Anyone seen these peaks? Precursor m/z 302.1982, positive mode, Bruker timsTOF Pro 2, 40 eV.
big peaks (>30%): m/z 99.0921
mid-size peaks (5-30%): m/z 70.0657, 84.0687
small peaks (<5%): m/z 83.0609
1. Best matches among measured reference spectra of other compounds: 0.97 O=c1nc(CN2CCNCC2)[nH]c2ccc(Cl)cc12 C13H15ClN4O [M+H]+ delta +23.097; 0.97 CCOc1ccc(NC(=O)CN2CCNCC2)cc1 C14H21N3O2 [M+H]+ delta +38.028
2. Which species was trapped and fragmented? [M+H]+
3. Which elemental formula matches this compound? C16H23N5O
4. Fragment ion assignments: 99.0921 C5H11N2+; 84.0687 C4H8N2+; 70.0657 C4H8N+
5. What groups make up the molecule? amide; secondary amine; tertiary amine; piperazine; pyrimidine
6. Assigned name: 2-{2-cyclopropyl-5H,6H,7H,8H-pyrido[4,3-d]pyrimidine-6-carbonyl}-1-methylpiperazine
7. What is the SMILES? CN1CCNCC1C(=O)N1CCc2nc(C3CC3)ncc2C1
